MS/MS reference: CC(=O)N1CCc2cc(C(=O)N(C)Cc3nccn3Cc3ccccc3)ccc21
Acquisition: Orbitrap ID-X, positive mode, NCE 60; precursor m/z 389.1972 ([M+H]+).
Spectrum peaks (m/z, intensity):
strong (>30%): 146.0598 [C9H8NO+]
medium (5-30%): 91.0539 [C7H7+] 118.0649 [C8H8N+] 188.0707 [C11H10NO2+]
